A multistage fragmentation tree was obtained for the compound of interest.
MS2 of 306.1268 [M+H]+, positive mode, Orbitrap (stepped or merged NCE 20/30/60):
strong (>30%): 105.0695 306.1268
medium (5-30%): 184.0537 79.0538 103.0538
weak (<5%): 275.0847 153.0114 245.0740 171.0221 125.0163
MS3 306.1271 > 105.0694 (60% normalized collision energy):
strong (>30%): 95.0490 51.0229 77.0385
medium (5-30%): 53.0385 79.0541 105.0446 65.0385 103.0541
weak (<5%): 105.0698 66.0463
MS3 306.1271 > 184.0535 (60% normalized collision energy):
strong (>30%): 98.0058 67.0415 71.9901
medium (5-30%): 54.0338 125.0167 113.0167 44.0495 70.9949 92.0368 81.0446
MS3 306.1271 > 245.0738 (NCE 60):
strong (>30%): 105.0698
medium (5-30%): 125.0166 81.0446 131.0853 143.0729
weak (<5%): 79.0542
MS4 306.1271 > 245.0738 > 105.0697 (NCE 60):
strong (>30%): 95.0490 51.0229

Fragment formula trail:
C15H20N3O2S+ -(C7H11N3O2S)-> C8H9+
C15H20N3O2S+ -(C8H10O)-> C7H10N3OS+
C15H20N3O2S+ -(C2H7NO)-> C13H13N2OS+ -(C5H4N2OS)-> C8H9+
Q: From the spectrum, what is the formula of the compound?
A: C15H19N3O2S
Q: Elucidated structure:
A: c1ccc(CSc2ncc(CO)n2CC(=O)NC)c(C)c1
